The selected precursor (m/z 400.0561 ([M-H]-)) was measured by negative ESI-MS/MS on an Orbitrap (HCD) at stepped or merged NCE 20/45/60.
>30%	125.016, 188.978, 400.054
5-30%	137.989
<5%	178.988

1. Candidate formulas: C16H20ClN3O3S2 (-0.2 ppm), C18H15ClF3NO4 (-2.0 ppm), C10H17Cl2F4N5O3 (-2.7 ppm), C19H13F2N3O3S (-3.0 ppm), C10H17Cl2N7O6 (+4.1 ppm); 108 CHNOPSFCl formulas within 5 ppm
2. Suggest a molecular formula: C16H20ClN3O3S2
3. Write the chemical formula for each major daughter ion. 188.978 C7H6ClO2S-, 125.016 C7H6Cl-
4. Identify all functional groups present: amide; sulfonamide; benzene ring; thiazole; aryl chloride
5. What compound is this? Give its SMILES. CCN(CC)C(=O)Cc1csc(NS(=O)(=O)c2cccc(Cl)c2C)n1
